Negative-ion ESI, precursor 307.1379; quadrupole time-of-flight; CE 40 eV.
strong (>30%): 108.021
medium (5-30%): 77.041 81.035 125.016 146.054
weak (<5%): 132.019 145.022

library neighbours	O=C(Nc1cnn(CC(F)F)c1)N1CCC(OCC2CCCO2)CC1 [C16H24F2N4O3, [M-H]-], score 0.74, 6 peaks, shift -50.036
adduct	[M-H]-
formula	C15H18F2N4O
fragments	146.054 C5H6F2N3-; 132.019 C6H2N3O-; 108.021 C4H2N3O-
groups	urea; benzene ring; pyrazole
smiles	c1ccccc1C(C)N(C)C(=O)Nc1cnn(CC(F)F)c1
